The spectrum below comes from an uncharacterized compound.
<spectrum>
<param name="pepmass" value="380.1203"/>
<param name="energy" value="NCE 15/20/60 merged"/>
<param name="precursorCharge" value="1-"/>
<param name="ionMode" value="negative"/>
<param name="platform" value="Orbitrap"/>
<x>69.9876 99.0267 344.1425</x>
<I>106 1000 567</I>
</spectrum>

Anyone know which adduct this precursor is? [M+Cl]-
Precursor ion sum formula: C18H23ClN3O2S-
Interpreted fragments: 344.1425 C18H22N3O2S-
Annotate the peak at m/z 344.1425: C18H22N3O2S-
Parent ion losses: ClH (hydrogen chloride) to 344.1425
Formula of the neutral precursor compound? C18H23N3O2S
Anyone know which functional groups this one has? amide, benzene ring
Structural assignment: CCCc1nnsc1C(=O)NCC1(c2ccccc2)CCOCC1
